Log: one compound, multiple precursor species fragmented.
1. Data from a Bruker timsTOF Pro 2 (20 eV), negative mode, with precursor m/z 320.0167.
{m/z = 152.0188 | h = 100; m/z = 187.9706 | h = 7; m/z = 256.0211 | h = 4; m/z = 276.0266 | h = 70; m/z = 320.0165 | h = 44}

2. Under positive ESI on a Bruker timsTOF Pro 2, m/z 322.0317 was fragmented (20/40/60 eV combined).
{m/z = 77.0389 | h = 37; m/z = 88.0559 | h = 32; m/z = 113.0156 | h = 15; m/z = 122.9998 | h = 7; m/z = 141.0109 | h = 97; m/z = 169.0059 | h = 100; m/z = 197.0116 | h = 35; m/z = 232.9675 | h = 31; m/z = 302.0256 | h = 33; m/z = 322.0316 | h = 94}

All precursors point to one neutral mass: 321.0240 from 320.0167 as [M-H]-, 321.0244 from 322.0317 as [M+H]+.
Identify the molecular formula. C12H13ClFNO4S
MS2 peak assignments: from the [M+H]+ precursor, 302.0256 C12H13ClNO4S+, 232.9675 C8H6ClO4S+, 113.0156 C6H6Cl+, 88.0559 C4H7FN+, 77.0389 C6H5+
Title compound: 3-chloro-5-{[(3R)-3-fluoropyrrolidin-1-yl]sulfonyl}-4-methylbenzoic acid
Connectivity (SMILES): Cc1c(Cl)cc(C(=O)O)cc1S(=O)(=O)N1CCC(F)C1
